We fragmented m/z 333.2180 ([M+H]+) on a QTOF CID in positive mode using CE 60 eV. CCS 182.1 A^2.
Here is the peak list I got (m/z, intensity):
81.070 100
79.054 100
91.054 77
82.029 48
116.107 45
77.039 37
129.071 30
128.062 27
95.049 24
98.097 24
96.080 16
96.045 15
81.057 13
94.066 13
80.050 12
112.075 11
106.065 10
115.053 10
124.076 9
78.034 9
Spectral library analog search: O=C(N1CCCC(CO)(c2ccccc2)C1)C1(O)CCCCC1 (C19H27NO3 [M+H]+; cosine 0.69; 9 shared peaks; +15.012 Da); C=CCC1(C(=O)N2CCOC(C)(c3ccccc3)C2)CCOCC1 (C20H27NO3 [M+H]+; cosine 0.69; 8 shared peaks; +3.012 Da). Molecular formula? C19H28N2O3. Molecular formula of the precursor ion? C19H29N2O3+. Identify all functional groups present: alcohol, urea, benzene ring, pyrrolidine. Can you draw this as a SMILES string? CC1CN(C(=O)NCC2(c3ccccc3)CCOCC2)CC1CO.
